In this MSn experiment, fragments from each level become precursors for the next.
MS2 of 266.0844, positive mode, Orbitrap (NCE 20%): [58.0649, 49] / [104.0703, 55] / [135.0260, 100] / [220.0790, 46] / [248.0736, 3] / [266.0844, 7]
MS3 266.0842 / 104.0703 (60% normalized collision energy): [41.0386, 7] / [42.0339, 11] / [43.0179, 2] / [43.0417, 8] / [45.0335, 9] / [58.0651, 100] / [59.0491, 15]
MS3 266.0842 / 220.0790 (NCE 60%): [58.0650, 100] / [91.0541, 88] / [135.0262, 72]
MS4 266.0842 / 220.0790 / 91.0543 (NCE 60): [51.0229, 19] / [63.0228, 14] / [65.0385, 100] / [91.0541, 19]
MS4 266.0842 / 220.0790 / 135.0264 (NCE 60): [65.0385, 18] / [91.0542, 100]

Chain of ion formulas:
C13H16NO3S+, minus C9H6OS gives C4H10NO2+
C13H16NO3S+, minus CH2O2 gives C12H14NOS+, minus C5H7NOS gives C7H7+
C13H16NO3S+, minus CH2O2 gives C12H14NOS+, minus C4H7NO gives C8H7S+
State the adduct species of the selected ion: [M+H]+. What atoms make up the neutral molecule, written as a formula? C13H15NO3S. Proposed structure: CC(C)(NC(=O)C1CSc2ccccc21)C(=O)O.
